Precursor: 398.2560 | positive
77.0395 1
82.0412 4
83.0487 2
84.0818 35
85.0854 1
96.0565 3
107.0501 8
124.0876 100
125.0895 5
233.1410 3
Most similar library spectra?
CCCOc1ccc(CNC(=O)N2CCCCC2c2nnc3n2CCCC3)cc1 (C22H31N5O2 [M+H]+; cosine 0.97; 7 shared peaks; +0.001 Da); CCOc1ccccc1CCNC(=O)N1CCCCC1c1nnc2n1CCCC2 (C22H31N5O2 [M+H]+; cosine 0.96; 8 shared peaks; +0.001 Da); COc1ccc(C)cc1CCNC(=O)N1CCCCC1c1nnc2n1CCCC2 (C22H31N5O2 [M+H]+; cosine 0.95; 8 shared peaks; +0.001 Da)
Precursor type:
[M+H]+
Monoisotopic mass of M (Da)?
397.2478
Formulas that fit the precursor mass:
C22H31N5O2 (+2.4 ppm), C22H39NOS2 (+3.6 ppm), C19H37F2NO3S (+6.3 ppm); 36 CHNOPSFCl formulas within 10 ppm
Which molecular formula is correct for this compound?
C22H31N5O2
Label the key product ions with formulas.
124.0876 C6H10N3+; 107.0501 C7H7O+; 84.0818 C5H10N+; 82.0412 C3H4N3+
Diagnostic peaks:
84.0818 = tetrahydropyridinium (piperidine type)
How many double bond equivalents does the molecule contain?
10
Can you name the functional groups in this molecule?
urea, benzene ring, piperidine
Annotation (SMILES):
CC(C)Oc1ccccc1CNC(=O)N1CCCCC1c1nnc2n1CCCC2
Instrument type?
Bruker timsTOF Pro 2
CE:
60 eV
CCS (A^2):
193.7
